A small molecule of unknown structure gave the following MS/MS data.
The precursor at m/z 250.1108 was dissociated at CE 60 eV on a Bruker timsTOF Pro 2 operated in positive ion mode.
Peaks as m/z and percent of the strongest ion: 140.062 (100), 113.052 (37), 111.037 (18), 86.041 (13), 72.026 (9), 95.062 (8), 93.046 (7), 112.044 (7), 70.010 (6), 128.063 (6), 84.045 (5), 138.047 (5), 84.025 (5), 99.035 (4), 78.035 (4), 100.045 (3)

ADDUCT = [M+H]+
NEUTRAL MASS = 249.1026
FORMULA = C11H12FN5O
GROUPS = aniline nitrogen, pyrimidine, aryl fluoride
SMILES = Cc1cc(=O)[nH]c(CNc2ncnc(C)c2F)n1
NAME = 2-{[(5-fluoro-6-methylpyrimidin-4-yl)amino]methyl}-6-methyl-3,4-dihydropyrimidin-4-one
